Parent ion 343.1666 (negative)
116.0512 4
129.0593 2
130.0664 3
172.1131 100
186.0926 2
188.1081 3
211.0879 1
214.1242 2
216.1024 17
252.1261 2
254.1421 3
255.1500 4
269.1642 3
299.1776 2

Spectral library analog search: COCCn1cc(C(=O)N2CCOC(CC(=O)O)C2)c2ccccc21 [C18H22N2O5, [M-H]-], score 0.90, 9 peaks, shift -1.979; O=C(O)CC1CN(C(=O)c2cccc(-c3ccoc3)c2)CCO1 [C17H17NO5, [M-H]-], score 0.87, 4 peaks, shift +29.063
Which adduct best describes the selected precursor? [M-H]-
Formula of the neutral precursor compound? C19H24N2O4
Structural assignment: CC(C)Cn1cc(C(=O)N2CCOC(CC(=O)O)C2)c2ccccc21
Any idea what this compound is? 2-{4-[1-(2-methylpropyl)-1H-indole-3-carbonyl]morpholin-2-yl}acetic acid
Instrument: Bruker timsTOF Pro 2
Energy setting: 40 eV
CCS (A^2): 183.6
